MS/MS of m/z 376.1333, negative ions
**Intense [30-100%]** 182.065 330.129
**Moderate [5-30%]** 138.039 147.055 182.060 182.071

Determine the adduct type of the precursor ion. [M+HCOO]-. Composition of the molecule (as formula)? C17H21N3O2S. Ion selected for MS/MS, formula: C18H22N3O4S-. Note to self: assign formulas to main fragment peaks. 330.129 C17H20N3O2S-, 182.065 C9H12NOS-, 147.055 C8H7N2O-, 138.039 C7H8NS-. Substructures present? urea, pyridine, morpholine, thiophene. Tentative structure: CC1CN(C(=O)NC(C)c2ccncc2)CC(c2ccsc2)O1. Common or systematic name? 2-methyl-N-[1-(pyridin-4-yl)ethyl]-6-(thiophen-3-yl)morpholine-4-carboxamide. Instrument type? Bruker timsTOF Pro 2. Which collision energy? 20 eV. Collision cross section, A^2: 192.0.
